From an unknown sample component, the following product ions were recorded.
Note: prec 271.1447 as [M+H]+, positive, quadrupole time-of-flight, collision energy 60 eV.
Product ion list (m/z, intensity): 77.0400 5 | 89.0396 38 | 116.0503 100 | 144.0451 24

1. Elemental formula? C16H18N2O2
2. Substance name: 1-(5-methyl-2-phenyl-1,3-oxazole-4-carbonyl)piperidine
3. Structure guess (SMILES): Cc1oc(-c2ccccc2)nc1C(=O)N1CCCCC1
